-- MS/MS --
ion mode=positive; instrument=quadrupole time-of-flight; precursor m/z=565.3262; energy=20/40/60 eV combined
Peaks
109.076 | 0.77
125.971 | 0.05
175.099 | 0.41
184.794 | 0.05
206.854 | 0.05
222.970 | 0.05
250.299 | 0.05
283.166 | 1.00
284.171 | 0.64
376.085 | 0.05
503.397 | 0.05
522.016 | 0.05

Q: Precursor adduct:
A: [2M+H]+
Q: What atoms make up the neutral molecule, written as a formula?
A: C15H18N6
Q: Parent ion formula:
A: C30H37N12+
Q: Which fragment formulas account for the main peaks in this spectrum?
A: 283.166 C15H19N6+, 175.099 C9H11N4+, 109.076 C6H9N2+
Q: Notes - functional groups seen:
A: aniline nitrogen; benzene ring; pyrazole
Q: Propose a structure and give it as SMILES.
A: Cc1n[nH]c(C)c1CNc1cccc(-c2ncn(C)n2)c1
